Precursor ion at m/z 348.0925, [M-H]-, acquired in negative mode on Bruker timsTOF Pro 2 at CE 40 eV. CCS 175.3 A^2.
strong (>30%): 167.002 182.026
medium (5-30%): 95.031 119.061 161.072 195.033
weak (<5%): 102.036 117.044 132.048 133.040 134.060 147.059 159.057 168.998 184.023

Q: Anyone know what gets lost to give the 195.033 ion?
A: C8H8FNO
Q: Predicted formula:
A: C17H17ClFN3O2
Q: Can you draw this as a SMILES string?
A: N(Cc1ccccc1F)C(=O)CNc1ccc(NC(C)=O)cc1Cl
